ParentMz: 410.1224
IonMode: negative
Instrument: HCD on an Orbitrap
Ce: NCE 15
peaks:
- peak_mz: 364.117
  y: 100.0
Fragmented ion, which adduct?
[M+HCOO]-
Give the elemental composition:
C19H18F3NO3
Top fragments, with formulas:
364.117 C19H17F3NO3-
Structure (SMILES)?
O=C(Nc1ccc(OCC2CCCO2)cc1)c1cccc(C(F)(F)F)c1
Compound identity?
N-[4-(tetrahydro-2-furanylmethoxy)phenyl]-3-(trifluoromethyl)benzamide
